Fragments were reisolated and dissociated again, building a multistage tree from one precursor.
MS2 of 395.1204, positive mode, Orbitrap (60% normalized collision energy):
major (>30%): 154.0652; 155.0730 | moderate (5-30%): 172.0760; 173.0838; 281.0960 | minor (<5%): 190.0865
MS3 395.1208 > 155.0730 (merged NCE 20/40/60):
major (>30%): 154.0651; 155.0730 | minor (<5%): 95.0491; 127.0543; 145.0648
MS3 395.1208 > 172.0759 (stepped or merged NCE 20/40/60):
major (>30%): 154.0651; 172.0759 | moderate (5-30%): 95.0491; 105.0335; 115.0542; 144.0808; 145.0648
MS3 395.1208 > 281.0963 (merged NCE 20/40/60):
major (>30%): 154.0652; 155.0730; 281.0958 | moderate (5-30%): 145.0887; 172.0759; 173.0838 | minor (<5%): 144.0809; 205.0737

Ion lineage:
C17H23N4O3S2+ -(C6H13N3O2S2)-> C11H10NO+
C17H23N4O3S2+ -(C4H6N2S)-> C13H17N2O3S+
1. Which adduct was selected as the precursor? [M+H]+
2. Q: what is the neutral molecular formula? C17H22N4O3S2
3. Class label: Pyrrolidines / Phenylpyrrolidines
4. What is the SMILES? Cc1cnc(NC(=O)c2cc(S(=O)(=O)N(C)C)ccc2N2CCCC2)s1
